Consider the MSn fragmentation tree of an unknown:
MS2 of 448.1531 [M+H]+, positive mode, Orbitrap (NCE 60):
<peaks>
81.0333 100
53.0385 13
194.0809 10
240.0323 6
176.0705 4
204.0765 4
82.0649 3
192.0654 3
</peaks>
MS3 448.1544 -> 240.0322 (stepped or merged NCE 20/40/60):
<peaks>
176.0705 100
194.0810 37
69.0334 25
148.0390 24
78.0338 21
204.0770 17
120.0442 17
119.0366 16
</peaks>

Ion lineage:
C21H26N3O6S+ -(C11H16N2O2)-> C10H10NO4S+
Q: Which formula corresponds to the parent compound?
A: C21H25N3O6S
Q: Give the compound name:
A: 1-[(2-ETHYL-3-OXO-3,4-DIHYDRO-2H-1,4-BENZOXAZIN-6-YL)SULFONYL]-N-[(FURAN-2-YL)METHYL]PIPERIDINE-4-CARBOXAMIDE
Q: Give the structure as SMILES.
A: N(Cc1ccco1)C(=O)C1CCN(S(=O)(=O)c2ccc3c(c2)NC(=O)C(CC)O3)CC1
